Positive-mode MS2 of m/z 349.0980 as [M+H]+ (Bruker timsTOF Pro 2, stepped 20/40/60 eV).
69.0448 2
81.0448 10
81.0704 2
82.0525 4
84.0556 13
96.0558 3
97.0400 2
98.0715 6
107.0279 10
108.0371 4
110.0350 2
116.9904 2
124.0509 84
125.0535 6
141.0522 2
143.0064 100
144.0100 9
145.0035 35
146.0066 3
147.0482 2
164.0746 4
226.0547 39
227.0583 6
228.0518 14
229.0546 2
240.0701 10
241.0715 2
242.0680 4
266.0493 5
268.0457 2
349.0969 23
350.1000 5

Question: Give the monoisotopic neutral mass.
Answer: 348.0902
Question: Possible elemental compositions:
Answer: C18H15F3N2S (-0.2 ppm), C12H23ClF2N2OS2 (-0.3 ppm), C15H14ClFN6O (+1.6 ppm), C13H19ClFN4O2P (-3.1 ppm), C16H9FN8O (+6.9 ppm); 108 CHNOPSFCl formulas within 10 ppm
Question: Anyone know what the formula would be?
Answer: C15H14ClFN6O
Question: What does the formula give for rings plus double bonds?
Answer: 11
Question: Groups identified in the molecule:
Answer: urea; benzene ring; pyrazole; aryl fluoride; aryl chloride
Question: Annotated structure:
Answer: c1[nH]nc(C)c1NC(=O)Nc1ccnn1Cc1ccc(Cl)c(F)c1
Question: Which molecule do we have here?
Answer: 1-{1-[(4-chloro-3-fluorophenyl)methyl]-1H-pyrazol-5-yl}-3-(3-methyl-1H-pyrazol-4-yl)urea
